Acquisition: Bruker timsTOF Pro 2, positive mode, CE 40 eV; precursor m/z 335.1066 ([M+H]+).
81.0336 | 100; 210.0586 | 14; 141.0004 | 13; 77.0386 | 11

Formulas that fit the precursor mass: C8H20ClFN6O3S (+0.9 ppm), C16H18N2O4S (+1.8 ppm), C8H23ClN6O2S2 (-5.7 ppm); 88 CHNOPSFCl formulas within 10 ppm. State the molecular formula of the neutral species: C16H18N2O4S. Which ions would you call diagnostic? 77.0386 = phenyl. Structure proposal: O=C(NCc1ccco1)C1CCCN1S(=O)(=O)c1ccccc1. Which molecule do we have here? 1-(benzenesulfonyl)-N-[(furan-2-yl)methyl]pyrrolidine-2-carboxamide.
